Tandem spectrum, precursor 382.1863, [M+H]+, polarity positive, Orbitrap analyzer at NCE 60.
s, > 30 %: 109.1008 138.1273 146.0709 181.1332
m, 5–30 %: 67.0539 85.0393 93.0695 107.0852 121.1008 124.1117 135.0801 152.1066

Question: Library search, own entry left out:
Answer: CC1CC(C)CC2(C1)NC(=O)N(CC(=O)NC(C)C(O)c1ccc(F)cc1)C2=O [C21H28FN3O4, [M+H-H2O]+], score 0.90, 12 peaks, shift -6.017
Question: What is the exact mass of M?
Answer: 381.1801
Question: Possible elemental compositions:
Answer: C15H24ClN9O (-0.6 ppm), C20H23N5O3 (-2.8 ppm), C19H31Cl2F2N (-3.0 ppm), C12H24FN7O6 (+4.8 ppm); 32 CHNOPSFCl formulas within 5 ppm
Question: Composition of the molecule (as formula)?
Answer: C20H23N5O3
Question: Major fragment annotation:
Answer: 181.1332 C10H17N2O+, 152.1066 C9H14NO+, 146.0709 C8H8N3+, 138.1273 C9H16N+, 109.1008 C8H13+
Question: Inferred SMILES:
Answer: CC1CC(C)CC2(C1)NC(=O)N(CC(=O)Nc1ccc3nccnc3c1)C2=O
